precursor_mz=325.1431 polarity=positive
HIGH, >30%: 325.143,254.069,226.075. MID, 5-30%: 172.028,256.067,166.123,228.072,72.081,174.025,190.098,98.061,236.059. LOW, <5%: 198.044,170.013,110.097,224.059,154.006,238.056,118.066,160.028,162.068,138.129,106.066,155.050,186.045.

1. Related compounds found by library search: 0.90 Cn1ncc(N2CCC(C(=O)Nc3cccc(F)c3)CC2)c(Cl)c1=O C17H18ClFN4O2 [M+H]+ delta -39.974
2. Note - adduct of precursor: [M+H]+
3. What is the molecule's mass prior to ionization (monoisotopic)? 324.1353
4. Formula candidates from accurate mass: C18H22F2OS (-0.4 ppm), C15H21ClN4O2 (+1.6 ppm), C13H22F6S (+3.6 ppm), C18H19F3O2 (+6.5 ppm); 50 CHNOPSFCl formulas within 10 ppm
5. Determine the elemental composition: C15H21ClN4O2
6. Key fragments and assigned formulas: 254.069 C11H13ClN3O2+; 236.059 C11H11ClN3O+; 226.075 C10H13ClN3O+; 190.098 C10H12N3O+; 172.028 C6H7ClN3O+; 166.123 C10H16NO+; 98.061 C5H8NO+; 72.081 C4H10N+
7. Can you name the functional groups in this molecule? amide, piperidine, pyrrolidine, aryl chloride
8. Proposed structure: Cn1ncc(N2CCC(C(=O)N3CCCC3)CC2)c(Cl)c1=O
9. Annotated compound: 4-chloro-2-methyl-5-[4-(pyrrolidine-1-carbonyl)piperidin-1-yl]-2,3-dihydropyridazin-3-one
10. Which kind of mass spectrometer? Bruker timsTOF Pro 2
11. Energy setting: stepped 20/40/60 eV
12. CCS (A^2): 172.6
